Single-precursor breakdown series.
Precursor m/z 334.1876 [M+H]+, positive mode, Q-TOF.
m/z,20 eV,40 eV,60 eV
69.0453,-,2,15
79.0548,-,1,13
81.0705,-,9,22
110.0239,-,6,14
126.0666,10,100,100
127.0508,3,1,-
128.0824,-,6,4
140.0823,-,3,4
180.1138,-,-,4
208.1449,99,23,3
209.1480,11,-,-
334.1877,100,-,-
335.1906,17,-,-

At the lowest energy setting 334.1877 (C16H24N5O3+) is the base peak; at the highest, 126.0666 (C5H8N3O+) is.
1. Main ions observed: 208.1449 C11H18N3O+; 126.0666 C5H8N3O+; 110.0239 C5H4NO2+; 81.0705 C6H9+; 79.0548 C6H7+; 69.0453 C3H5N2+
2. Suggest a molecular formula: C16H23N5O3
3. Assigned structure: Cc1conc1C(=O)NC1CCCCC1Cc1nn(C)c(=O)n1C
